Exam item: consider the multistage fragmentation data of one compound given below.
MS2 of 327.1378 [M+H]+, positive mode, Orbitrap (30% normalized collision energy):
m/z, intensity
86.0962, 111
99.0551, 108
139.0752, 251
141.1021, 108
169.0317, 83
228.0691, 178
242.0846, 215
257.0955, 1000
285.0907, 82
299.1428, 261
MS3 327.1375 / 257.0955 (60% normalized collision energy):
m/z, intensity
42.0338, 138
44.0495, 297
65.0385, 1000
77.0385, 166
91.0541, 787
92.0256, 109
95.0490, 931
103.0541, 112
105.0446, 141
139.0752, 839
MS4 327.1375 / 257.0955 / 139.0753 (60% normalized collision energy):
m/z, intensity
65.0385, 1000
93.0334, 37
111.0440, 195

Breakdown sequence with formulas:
C15H23N2O4S+, minus C4H6O gives C11H17N2O3S+
1. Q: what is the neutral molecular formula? C15H22N2O4S
2. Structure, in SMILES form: CCOc1cccc(S(=O)(=O)N2CCN(C(C)C)C(=O)C2)c1
